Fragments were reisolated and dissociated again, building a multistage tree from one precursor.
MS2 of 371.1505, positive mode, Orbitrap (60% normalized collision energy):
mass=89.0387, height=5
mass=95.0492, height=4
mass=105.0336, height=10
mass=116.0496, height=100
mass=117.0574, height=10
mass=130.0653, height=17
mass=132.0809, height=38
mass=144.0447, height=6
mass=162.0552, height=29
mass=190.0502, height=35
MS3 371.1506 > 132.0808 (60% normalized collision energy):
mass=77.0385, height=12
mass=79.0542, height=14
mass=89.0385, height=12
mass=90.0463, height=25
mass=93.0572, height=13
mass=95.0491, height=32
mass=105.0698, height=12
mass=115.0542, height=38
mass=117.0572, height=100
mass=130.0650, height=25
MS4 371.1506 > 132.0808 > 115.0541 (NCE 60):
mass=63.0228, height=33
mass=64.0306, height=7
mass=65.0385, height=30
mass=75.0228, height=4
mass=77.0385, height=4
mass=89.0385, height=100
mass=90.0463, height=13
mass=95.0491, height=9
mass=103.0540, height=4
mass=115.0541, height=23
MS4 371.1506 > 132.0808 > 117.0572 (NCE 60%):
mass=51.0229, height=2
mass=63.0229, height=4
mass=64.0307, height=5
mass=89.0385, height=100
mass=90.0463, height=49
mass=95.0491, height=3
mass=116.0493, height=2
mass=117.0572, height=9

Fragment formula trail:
C22H19N4O2+ -(C13H9N3O2)-> C9H10N+ -(H3N)-> C9H7+
C22H19N4O2+ -(C13H9N3O2)-> C9H10N+ -(CH3)-> C8H7N+
Adduct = [M+H]+
Formula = C22H18N4O2
Smiles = O=C(c1coc(-c2ccccc2)n1)N1CC(n2cccn2)Cc2ccccc21
